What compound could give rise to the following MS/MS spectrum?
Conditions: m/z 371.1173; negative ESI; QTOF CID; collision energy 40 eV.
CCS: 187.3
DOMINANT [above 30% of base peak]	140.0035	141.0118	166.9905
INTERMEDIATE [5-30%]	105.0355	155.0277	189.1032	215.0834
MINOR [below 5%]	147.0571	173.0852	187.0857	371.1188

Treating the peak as [M-H]- leaves a neutral of 371.1173 + 1.0073 = 372.1246 Da.
Mass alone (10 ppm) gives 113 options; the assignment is C20H21ClN2O3, error +1.4 ppm, RDBE 11.
Peak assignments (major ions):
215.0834 C12H11N2O2-, loss of C8H9ClO
166.9905 C8H4ClO2-, loss of C12H16N2O
155.0277 C8H8ClO-, loss of C12H12N2O2
141.0118 C7H6ClO-, loss of C13H14N2O2
140.0035 C7H5ClO-, loss of C13H15N2O2
Compound: N-(3-{[2-(5-chloro-2-methoxyphenyl)acetamido]methyl}phenyl)cyclopropanecarboxamide. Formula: C20H21ClN2O3. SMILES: COc1ccc(Cl)cc1CC(=O)NCc1cccc(NC(=O)C2CC2)c1.
